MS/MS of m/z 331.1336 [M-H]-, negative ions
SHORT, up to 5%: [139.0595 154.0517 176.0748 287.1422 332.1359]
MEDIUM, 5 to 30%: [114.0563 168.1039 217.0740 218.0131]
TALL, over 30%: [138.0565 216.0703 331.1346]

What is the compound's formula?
C14H24N2O5S
SMILES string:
CC1CCC(NS(=O)(=O)CC(=O)N2CCCC2C(=O)O)CC1
Instrument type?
Bruker timsTOF Pro 2
Energy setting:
20 eV
Collision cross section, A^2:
175.7
